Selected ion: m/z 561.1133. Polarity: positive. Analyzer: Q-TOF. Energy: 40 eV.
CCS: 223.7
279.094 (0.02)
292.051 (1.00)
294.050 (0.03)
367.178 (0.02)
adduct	[2M+Na]+
formula	C14H11N3OS
